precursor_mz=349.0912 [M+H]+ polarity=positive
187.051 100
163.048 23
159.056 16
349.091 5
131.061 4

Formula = C16H11F3N4O2
Fragments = 187.051 C10H7N2O2+, 163.048 C6H6F3N2+, 131.061 C8H7N2+
Smiles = O=C(Cn1c(=O)cnc2ccccc21)Nc1cc(C(F)(F)F)ccn1
Instrument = Bruker timsTOF Pro 2
Collision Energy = 20 eV
Ccs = 175.6
